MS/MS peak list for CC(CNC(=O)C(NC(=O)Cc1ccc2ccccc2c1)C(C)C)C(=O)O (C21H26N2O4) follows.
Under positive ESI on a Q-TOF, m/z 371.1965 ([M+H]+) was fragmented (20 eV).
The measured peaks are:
peak 72.0810 20 <C4H10N+> | peak 86.0603 5 <C4H8NO+> | peak 104.0711 31 <C4H10NO2+>
peak 203.1394 3 <C9H19N2O3+> | peak 240.1392 100 <C16H18NO+> | peak 268.1338 32 <C17H18NO2+>
peak 353.1861 2 <C21H25N2O3+>
Ion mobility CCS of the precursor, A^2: 192.8
